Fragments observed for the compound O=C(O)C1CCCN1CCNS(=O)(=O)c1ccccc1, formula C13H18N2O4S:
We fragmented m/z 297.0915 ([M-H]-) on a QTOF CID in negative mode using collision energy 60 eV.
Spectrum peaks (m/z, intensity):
       MZ      Int.       ion
-----------------------------
   92.052      1.00    C6H6N-
  141.002      0.84  C6H5O2S-
   78.974      0.43    HNO2S-
  156.012      0.37 C6H6NO2S-
   79.981      0.27   H2NO2S-
  114.056      0.19  C5H8NO2-
   77.040      0.15     C6H5-
   93.036      0.11    C6H5O-
   64.970      0.05     HO2S-
   63.965      0.03
CCS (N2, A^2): 164.7
